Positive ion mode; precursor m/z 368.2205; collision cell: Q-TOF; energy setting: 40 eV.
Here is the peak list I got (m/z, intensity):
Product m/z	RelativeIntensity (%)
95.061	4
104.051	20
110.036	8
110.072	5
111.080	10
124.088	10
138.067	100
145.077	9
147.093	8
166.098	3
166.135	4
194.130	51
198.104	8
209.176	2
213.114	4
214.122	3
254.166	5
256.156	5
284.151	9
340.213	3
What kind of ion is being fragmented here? [M+H]+. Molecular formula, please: C19H25N7O. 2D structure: N(C(=O)C(C)n1nnc(-c2ccccc2)n1)c1cnn(CC(C)C)c1CC.
